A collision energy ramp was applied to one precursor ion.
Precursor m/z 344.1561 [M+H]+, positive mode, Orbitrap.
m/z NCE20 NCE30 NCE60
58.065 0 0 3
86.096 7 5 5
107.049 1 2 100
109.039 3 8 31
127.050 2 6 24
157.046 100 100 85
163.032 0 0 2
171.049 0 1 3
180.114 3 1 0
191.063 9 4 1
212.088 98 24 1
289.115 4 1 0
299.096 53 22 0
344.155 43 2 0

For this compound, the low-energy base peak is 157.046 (C8H7F2O+) and the high-energy base peak is 107.049 (C7H7O+).
fragments: 212.088 C11H12F2NO+; 157.046 C8H7F2O+; 107.049 C7H7O+
formula: C19H19F2N3O
smiles: Cc1nc2ccccc2n1C1CN(Cc2ccc(OC(F)F)cc2)C1
